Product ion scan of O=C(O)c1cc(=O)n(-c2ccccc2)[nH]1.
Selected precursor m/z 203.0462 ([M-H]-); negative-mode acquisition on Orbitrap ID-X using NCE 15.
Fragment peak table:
40.0188 0.53
65.9980 0.26
116.0500 0.10
117.0453 0.06
159.0556 1.00
203.0452 0.14
